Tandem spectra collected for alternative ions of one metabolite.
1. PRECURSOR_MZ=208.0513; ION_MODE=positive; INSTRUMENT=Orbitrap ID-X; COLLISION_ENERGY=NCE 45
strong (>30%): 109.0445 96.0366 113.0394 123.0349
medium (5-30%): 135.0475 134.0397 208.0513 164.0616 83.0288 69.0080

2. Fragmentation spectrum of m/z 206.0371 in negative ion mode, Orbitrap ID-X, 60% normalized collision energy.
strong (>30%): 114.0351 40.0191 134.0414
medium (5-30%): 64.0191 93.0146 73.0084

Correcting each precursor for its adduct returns 207.0440 from 208.0513 as [M+H]+, 207.0444 from 206.0371 as [M-H]-.
{"formula": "C9H6FN3O2", "fragments": "from the [M+H]+ precursor, 164.0616 C8H7FN3+, 109.0445 C7H6F+, 96.0366 C6H5F+", "smiles": "O=C(O)c1cnnn1-c1cccc(F)c1"}
